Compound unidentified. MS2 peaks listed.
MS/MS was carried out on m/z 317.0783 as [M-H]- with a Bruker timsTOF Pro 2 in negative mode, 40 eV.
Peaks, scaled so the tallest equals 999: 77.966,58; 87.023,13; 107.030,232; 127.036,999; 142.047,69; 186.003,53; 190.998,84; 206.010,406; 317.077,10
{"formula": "C13H16F2N2O3S", "smiles": "Cc1cc(F)c(S(=O)(=O)NC2CCCCNC2=O)cc1F", "name": "2,5-difluoro-4-methyl-N-(2-oxoazepan-3-yl)benzene-1-sulfonamide"}
